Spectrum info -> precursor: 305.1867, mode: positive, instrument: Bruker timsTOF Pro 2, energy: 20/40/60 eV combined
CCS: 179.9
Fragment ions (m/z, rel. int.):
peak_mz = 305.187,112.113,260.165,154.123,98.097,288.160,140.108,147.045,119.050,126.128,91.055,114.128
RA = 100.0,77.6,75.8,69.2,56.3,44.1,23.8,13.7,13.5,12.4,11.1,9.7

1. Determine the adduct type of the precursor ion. [M+H]+
2. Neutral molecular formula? C17H24N2O3
3. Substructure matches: amide; benzene ring
4. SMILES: CC1CCCN(C(=O)COc2ccc(CC(N)=O)cc2)CC1
